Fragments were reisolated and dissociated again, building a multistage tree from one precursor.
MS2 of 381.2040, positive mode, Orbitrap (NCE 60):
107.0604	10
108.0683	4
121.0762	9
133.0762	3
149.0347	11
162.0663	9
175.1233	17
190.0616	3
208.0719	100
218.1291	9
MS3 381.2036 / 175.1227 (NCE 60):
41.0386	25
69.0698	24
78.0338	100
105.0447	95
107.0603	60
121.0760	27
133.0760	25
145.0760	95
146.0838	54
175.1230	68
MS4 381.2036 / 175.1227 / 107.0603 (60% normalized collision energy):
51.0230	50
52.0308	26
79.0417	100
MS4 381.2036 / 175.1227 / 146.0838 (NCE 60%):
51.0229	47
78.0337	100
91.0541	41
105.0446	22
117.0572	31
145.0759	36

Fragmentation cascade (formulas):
C20H25N6O2+, minus C9H10N4O2 gives C11H15N2+, minus C5H8 gives C6H7N2+
C20H25N6O2+, minus C9H10N4O2 gives C11H15N2+, minus C2H5 gives C9H10N2+
ADDUCT	[M+H]+
FORMULA	C20H24N6O2
SMILES	N(CC1CCN(c2ccncc2)CC1)C(=O)c1cn(C)c2c(cnn2C)c1=O
